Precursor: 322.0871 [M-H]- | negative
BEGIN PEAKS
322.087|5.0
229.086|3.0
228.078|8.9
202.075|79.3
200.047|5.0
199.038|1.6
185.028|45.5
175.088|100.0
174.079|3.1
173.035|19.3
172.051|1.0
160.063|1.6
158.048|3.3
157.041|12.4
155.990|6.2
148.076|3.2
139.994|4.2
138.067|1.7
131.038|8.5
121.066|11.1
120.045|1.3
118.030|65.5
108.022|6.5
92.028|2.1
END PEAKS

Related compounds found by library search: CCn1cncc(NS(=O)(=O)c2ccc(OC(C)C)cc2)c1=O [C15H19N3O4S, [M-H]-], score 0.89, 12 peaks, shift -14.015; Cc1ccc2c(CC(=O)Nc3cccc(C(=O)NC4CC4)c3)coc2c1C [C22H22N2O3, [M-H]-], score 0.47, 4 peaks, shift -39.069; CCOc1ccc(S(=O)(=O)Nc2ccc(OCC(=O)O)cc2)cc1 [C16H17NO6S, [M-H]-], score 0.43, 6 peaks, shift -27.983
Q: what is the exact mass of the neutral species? 323.0940
Which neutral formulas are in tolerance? C14H17N3O4S (+1.2 ppm), C8H19F2N3O6S (-5.8 ppm), C13H20Cl2FN3O (-7.3 ppm), C8H17ClF3N5O3 (-8.7 ppm); 63 CHNOPSFCl formulas within 10 ppm
Assigned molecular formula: C14H17N3O4S
Substructure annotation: sulfonamide, benzene ring, pyrimidine
Proposed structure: CCOc1ccc(S(=O)(=O)Nc2cncn(CC)c2=O)cc1
Which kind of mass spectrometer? Bruker timsTOF Pro 2
Which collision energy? 40 eV
Collision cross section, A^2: 179.8
